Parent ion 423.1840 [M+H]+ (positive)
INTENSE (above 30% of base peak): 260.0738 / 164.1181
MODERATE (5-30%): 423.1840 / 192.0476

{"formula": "C23H26N4O2S", "fragments": "260.0738 C14H14NO2S+, 192.0476 C10H10NOS+, 164.1181 C9H14N3+", "rdbe": "13", "groups": "amide, tertiary amine, pyridine, piperazine, furan, thiophene", "smiles": "O=C(Nc1sc2c(c1CN1CCN(c3ccccn3)CC1)CCCC2)c1ccco1", "instrument": "Orbitrap ID-X", "collision_energy": "NCE 15%"}
